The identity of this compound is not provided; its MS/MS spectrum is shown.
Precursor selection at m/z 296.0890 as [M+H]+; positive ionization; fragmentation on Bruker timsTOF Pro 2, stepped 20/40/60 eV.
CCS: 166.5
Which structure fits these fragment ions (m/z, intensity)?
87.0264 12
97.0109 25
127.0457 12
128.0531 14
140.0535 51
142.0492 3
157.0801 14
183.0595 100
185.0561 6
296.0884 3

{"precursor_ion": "C13H18N3OS2+", "formula": "C13H17N3OS2", "rdbe": "7", "name": "3-[2-(4,5-dimethyl-1,3-thiazol-2-yl)ethyl]-1-[(thiophen-2-yl)methyl]urea", "smiles": "Cc1nc(CCNC(=O)NCc2cccs2)sc1C"}
